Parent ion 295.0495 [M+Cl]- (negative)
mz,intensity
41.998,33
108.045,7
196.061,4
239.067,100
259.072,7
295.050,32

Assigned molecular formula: C10H13FN2O5. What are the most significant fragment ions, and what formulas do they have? 259.072 C10H12FN2O5-, 239.067 C10H11N2O5-, 41.998 CNO-. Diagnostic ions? 41.998 = cyanate. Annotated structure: C1(C)(F)C(O)C(CO)OC1n1ccc(=O)[nH]c1=O. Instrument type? Orbitrap ID-X. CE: merged NCE 15/20/60.
